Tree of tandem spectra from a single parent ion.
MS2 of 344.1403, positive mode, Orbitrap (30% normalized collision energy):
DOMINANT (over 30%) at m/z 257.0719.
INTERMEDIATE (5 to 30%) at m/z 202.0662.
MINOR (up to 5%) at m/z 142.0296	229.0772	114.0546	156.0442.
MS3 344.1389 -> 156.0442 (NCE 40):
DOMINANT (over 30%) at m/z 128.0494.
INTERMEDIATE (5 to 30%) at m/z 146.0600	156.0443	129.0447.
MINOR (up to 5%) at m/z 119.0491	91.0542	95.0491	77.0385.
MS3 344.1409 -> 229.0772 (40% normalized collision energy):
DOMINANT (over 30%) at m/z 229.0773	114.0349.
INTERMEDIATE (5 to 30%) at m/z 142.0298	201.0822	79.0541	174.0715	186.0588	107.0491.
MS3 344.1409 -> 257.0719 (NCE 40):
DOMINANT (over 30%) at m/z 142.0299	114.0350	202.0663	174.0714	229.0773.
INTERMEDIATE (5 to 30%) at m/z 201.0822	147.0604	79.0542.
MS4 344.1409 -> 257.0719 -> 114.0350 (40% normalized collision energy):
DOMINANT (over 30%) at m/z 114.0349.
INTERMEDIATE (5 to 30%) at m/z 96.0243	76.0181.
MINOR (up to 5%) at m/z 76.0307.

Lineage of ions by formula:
C18H19FN3O3+ -(C8H13FN2O2)-> C10H6NO+
C18H19FN3O3+ -(C5H9NO2)-> C13H10FN2O+
C18H19FN3O3+ -(C4H9NO)-> C14H10FN2O2+
{"adduct": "[M+H]+", "formula": "C18H18FN3O3", "smiles": "Cc1ccc(NC(=O)c2ccc(F)cn2)cc1C(=O)N1CCOCC1"}
